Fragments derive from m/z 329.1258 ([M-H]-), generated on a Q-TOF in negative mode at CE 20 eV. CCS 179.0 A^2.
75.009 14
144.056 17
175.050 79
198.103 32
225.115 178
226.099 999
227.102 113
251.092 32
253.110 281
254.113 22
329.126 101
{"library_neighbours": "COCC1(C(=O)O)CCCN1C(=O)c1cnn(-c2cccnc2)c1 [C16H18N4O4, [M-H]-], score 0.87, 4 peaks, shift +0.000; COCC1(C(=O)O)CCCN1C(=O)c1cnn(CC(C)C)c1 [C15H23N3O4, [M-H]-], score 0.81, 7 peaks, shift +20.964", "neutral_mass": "330.1328", "candidate_formulas": "C16H18N4O4 (+0.8 ppm), C14H23FN4S2 (-5.3 ppm), C12H24ClFN2O5 (-8.2 ppm); 56 CHNOPSFCl formulas within 10 ppm", "formula": "C16H18N4O4", "precursor_ion": "C16H17N4O4-", "fragments": "253.110 C14H13N4O-, 226.099 C13H12N3O-, 225.115 C13H13N4-", "groups": "carboxylic acid; amide; methoxy; benzene ring; pyrrolidine", "smiles": "C(=O)(c1ccc(-n2cnnc2)cc1)N1CCCC1(COC)C(=O)O"}
